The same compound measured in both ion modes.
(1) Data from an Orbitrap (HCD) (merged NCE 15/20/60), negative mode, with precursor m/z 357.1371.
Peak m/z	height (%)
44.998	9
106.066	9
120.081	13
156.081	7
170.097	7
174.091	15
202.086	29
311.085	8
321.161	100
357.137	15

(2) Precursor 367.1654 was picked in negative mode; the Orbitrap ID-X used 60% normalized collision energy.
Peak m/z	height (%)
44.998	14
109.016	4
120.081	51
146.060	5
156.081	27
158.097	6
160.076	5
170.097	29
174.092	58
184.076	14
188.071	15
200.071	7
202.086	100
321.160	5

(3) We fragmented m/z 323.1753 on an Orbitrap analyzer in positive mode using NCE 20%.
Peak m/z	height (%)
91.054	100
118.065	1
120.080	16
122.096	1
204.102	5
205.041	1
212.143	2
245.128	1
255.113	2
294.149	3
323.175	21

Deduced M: 322.1677 from 357.1371 as [M+Cl]-, 322.1672 from 367.1654 as [M+HCOO]-, 322.1680 from 323.1753 as [M+H]+.
Question: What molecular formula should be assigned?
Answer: C20H22N2O2
Question: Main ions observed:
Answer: from the [M+H]+ precursor, 294.149 C19H20NO2+, 204.102 C12H14NO2+, 120.080 C8H10N+, 91.054 C7H7+
Question: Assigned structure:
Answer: Cc1cccc(C)c1NC(=O)C1CC(=O)N(Cc2ccccc2)C1
